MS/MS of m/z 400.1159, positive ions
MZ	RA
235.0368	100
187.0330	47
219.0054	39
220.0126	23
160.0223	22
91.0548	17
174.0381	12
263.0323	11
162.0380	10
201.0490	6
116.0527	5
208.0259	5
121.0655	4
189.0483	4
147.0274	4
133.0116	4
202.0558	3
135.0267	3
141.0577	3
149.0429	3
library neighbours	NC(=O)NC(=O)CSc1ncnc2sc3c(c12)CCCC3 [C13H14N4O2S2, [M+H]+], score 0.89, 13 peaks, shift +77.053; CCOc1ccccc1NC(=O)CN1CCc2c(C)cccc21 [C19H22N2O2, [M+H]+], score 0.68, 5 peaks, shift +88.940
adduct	[M+H]+
formula	C20H21N3O2S2
diagnostic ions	91.0548 = benzyl/tropylium
smiles	O(C)c1ccccc1CNC(=O)CSc1ncnc2sc3c(c12)CCCC3
instrument	Bruker timsTOF Pro 2
collision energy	60 eV
ccs	199.5
